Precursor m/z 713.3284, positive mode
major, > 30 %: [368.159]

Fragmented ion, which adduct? [2M+Na]+
Which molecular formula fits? C18H23N3O4
Which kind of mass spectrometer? Bruker timsTOF Pro 2
Energy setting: stepped 20/40/60 eV
CCS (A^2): 262.6
